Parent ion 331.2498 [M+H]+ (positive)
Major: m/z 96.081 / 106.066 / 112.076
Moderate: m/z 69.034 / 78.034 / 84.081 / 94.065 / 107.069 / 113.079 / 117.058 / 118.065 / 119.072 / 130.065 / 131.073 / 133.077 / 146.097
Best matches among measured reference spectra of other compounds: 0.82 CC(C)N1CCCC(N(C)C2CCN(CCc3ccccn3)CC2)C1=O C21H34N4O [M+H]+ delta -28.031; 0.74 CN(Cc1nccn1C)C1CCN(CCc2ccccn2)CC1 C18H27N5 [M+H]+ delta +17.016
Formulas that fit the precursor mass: C19H30N4O (+1.7 ppm), C16H31FN4O2 (-1.8 ppm), C19H38S2 (+3.1 ppm), C18H34O5 (+5.8 ppm), C19H35FOS (+9.9 ppm); 11 CHNOPSFCl formulas within 10 ppm
State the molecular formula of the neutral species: C19H30N4O
In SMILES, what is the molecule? CN(CCN1CCCC1=O)C1CCN(CCc2ccccn2)CC1
MS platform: Bruker timsTOF Pro 2
CE: 60 eV
Collision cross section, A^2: 179.1
